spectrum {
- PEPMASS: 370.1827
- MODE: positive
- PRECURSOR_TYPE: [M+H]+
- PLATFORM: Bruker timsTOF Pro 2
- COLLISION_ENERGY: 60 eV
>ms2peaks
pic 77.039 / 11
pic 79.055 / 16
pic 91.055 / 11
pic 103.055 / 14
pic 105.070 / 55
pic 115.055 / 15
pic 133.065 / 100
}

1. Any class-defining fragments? 77.039 = phenyl
2. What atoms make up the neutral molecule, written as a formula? C22H24FNO3
3. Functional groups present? amide, benzene ring, aryl fluoride
4. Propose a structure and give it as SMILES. O=C(CC1OCCc2ccccc21)N(c1cccc(F)c1)C1CCOCC1
5. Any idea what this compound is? 2-(3,4-dihydro-1H-2-benzopyran-1-yl)-N-(3-fluorophenyl)-N-(oxan-4-yl)acetamide
